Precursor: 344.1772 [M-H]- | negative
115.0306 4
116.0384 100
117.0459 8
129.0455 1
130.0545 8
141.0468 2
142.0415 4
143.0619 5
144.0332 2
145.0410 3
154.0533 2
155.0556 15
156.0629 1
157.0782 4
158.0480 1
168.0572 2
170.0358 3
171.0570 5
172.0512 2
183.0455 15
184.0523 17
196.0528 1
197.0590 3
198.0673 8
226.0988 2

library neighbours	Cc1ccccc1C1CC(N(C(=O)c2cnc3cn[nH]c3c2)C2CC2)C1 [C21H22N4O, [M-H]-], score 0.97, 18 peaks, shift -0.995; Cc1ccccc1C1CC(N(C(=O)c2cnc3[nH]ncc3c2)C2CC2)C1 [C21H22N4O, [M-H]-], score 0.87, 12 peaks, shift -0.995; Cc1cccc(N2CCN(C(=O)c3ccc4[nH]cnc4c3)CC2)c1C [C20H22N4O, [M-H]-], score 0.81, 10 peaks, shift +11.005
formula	C22H23N3O
fragments	184.0523 C10H6N3O-; 183.0455 C10H5N3O-; 116.0384 C7H4N2-
groups	amide; benzene ring; pyridine
smiles	Cc1ccccc1C1CC(N(C(=O)c2cnc3cc[nH]c3c2)C2CC2)C1
instrument	Bruker timsTOF Pro 2
collision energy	60 eV
ccs	194.7
